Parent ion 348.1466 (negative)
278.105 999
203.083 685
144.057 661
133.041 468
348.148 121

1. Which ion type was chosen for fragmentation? [M-H]-
2. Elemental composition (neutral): C19H19N5O2
3. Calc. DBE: 13
4. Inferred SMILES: CC(C)C(=O)Nc1cccc(NC(=O)c2cccc(-c3ncn[nH]3)c2)c1
5. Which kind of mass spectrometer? Orbitrap ID-X
6. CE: NCE 45%
